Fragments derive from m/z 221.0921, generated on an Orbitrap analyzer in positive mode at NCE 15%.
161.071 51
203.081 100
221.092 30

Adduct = [M+H]+
Formula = C11H12N2O3
Smiles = Cn1c(=O)n(CCC(=O)O)c2ccccc21
